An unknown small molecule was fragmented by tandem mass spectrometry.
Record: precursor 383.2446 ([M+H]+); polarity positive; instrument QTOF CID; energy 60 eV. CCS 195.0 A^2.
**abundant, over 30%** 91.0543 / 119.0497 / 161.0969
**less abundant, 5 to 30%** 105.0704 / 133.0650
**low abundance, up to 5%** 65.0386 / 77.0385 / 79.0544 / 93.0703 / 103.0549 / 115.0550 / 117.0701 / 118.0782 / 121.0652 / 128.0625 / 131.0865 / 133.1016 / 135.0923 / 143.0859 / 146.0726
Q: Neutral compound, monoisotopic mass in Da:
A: 382.2369
Q: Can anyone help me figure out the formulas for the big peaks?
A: 161.0969 C11H13O+, 146.0726 C8H8N3+, 133.1016 C10H13+, 133.0650 C9H9O+, 128.0625 C10H8+, 119.0497 C8H7O+, 105.0704 C8H9+, 91.0543 C7H7+
Q: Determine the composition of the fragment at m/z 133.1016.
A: C10H13+
Q: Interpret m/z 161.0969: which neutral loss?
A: C11H18N4O
Q: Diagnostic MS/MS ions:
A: 91.0543 = benzyl/tropylium
Q: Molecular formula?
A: C22H30N4O2
Q: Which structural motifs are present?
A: lactam, secondary amine, benzene ring, pyrazole
Q: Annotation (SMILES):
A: Cc1c(C2C(CNCc3cccc4c3OC(C)(C)C4)CC(=O)N2C)cnn1C
